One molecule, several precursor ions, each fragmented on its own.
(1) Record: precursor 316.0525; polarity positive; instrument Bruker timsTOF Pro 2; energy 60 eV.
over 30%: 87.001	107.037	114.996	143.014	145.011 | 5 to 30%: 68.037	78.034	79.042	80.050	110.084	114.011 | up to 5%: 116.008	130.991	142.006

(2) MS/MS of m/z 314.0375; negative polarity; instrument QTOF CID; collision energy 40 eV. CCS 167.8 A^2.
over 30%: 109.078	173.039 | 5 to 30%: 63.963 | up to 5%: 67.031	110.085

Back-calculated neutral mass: 315.0452 from 316.0525 as [M+H]+, 315.0448 from 314.0375 as [M-H]-.
1. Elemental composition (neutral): C12H14ClN3O3S
2. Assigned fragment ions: from the [M-H]- precursor, 173.039 C6H9N2O2S-, 109.078 C6H9N2-, 63.963 O2S-
3. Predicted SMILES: CC(C)n1cnc(S(=O)(=O)Nc2c(O)cccc2Cl)c1
